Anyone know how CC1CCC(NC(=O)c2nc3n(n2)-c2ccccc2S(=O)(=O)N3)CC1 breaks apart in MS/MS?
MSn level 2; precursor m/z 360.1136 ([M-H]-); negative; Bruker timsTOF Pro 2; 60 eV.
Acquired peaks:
strong (>30%): 66.010 [C2N3-] 118.029 133.040 157.052 [C8H5N4-] 173.047 [C8H5N4O-] 221.013 [C8H5N4O2S-]
medium (5-30%): 116.038 156.044
CCS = 192.0
